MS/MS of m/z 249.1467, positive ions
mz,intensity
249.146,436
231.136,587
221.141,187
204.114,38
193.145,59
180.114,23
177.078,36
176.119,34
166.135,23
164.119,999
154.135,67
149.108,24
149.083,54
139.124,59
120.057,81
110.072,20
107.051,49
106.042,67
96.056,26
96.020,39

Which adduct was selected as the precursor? [M+H]+. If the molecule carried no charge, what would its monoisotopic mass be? 248.1386. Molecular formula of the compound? C11H16N6O. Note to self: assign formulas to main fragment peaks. 231.136 C11H15N6+, 164.119 C9H14N3+, 154.135 C8H16N3+, 139.124 C8H15N2+, 120.057 C6H6N3+, 106.042 C5H4N3+, 96.020 C3H2N3O+. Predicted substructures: amide; pyrazole. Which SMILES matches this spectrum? C(Cc1cc(NC(=O)c2c[nH]nn2)[nH]n1)C(C)C. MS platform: Bruker timsTOF Pro 2. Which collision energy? stepped 20/40/60 eV. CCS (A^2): 164.4.
